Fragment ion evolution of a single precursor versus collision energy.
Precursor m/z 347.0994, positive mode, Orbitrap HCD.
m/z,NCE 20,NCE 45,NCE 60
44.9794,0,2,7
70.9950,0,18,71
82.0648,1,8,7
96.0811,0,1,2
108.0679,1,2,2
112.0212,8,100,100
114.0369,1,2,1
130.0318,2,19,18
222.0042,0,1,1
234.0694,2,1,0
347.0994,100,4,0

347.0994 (C16H19N4OS2+) rules the low-energy spectrum, and 112.0212 (C5H6NS+) rules the high-energy one.
adduct: [M+H]+
fragments: 112.0212 C5H6NS+
formula: C16H18N4OS2
smiles: s1ccc(-c2nnc(C3CCN(Cc4csc(C)n4)CC3)o2)c1
